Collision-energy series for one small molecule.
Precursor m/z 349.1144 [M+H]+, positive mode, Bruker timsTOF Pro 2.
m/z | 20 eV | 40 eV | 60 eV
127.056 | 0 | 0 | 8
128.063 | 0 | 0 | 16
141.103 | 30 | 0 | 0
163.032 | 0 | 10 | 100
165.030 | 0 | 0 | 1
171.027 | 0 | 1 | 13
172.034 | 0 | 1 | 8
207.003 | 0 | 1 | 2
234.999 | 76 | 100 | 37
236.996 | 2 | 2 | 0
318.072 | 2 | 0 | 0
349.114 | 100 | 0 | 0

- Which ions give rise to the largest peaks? 234.999 C12H8ClOS+, 171.027 C11H7S+, 141.103 C7H13N2O+
- What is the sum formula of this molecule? C18H21ClN2OS
- 2D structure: CNCC1CCN(C(=O)c2cc(C)c(-c3cccc(Cl)c3)s2)C1
